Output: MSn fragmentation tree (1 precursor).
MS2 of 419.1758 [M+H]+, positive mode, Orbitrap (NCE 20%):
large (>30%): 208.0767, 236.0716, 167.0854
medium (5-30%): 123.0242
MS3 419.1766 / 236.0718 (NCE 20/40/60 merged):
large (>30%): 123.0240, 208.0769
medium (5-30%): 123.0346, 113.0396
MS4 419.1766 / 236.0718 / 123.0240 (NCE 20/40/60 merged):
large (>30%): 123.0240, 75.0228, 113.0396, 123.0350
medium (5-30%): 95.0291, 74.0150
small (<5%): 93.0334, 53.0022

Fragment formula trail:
C25H24FN2O3+, minus C13H13N gives C12H11FNO3+, minus C5H7NO2 gives C7H4FO+
Formula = C25H23FN2O3
Smiles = O=C(NCc1ccc(-c2ccccc2)cc1)C1CC(O)CN1C(=O)c1ccc(F)cc1
